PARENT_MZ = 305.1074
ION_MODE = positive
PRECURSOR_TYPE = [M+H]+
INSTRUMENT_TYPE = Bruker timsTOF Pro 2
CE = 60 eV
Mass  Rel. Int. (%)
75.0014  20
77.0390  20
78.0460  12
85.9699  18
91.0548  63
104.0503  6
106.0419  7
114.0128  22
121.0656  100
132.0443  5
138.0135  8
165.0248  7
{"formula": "C14H16N4O2S", "smiles": "COc1cccc(Cc2nnc(NC(=O)NC3CC3)s2)c1"}
